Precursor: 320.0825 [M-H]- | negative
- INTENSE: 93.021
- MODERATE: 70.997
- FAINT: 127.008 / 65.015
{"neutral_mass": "321.0896", "candidate_formulas": "C13H15N5O3S (+0.7 ppm), C8H16ClN9OS (+3.3 ppm), C10H22ClF2N3S2 (-4.4 ppm), C19H16NO2P (-6.5 ppm); 63 CHNOPSFCl formulas within 10 ppm", "formula": "C13H15N5O3S", "rdbe": "9", "groups": "carboxylic acid, amide, piperidine, thiazole", "smiles": "Cc1nc(-c2nnc[nH]2)sc1C(=O)N1CCCCC1C(=O)O", "instrument": "Bruker timsTOF Pro 2", "collision_energy": "60 eV", "ccs": "175.5"}
